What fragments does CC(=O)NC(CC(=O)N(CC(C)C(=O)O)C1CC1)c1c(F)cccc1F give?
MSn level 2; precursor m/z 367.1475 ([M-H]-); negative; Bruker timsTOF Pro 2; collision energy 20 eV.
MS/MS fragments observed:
mz	intensity
97.076	41
142.087	999
199.088	87
200.072	138
222.074	164
261.104	106
281.110	25
308.110	319
367.147	352
CCS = 184.2
